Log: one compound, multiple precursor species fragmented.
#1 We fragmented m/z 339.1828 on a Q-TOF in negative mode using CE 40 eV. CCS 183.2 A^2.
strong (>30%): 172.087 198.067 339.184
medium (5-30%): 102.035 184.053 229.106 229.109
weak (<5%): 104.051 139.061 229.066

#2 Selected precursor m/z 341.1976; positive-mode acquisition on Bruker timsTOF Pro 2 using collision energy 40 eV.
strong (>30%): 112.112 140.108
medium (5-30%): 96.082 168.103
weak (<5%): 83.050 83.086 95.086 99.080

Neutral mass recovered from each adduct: 340.1901 from 339.1828 as [M-H]-; 340.1903 from 341.1976 as [M+H]+.
Give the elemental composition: C19H24N4O2. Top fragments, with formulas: from the [M+H]+ precursor, 168.103 C9H14NO2+; 140.108 C8H14NO+; 112.112 C7H14N+; 96.082 C6H10N+; 83.086 C6H11+. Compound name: N-(3-methyl-5-phenyl-1H-pyrazol-4-yl)-2-(2-oxoazocan-1-yl)acetamide. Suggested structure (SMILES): c1cccc(-c2[nH]nc(C)c2NC(=O)CN2CCCCCCC2=O)c1.
